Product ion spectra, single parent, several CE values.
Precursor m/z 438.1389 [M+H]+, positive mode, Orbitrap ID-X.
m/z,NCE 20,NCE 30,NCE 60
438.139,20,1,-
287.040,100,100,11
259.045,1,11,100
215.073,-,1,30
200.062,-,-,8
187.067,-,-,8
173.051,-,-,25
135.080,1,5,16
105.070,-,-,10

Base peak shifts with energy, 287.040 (C13H8FN4OS+) first, then 259.045 (C12H8FN4S+) at the top of the ramp.
- Annotate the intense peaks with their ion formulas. 287.040 C13H8FN4OS+; 259.045 C12H8FN4S+; 215.073 C11H8FN4+; 135.080 C9H11O+; 105.070 C8H9+
- Give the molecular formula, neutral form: C22H20FN5O2S
- Which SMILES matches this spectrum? COc1ccccc1CCNC(=O)CSc1nnc2ccc(-c3ccc(F)cc3)nn12
